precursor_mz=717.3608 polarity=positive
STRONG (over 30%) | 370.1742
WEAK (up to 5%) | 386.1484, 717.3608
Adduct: [2M+Na]+
Formula: C18H25N3O4
Fragments: 370.1742 C18H25N3NaO4+
Instrument: Bruker timsTOF Pro 2
Collision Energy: 20 eV
Ccs: 270.7
